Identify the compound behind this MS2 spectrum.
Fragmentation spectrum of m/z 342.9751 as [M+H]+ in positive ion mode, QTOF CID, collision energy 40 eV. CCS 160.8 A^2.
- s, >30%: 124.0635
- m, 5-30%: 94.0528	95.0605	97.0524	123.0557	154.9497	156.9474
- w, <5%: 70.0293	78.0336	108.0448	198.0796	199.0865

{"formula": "C12H11BrN2O3S", "groups": "methoxy, aniline nitrogen, sulfonamide, benzene ring, pyridine, aryl bromide", "smiles": "COc1ccnc(NS(=O)(=O)c2ccccc2Br)c1"}
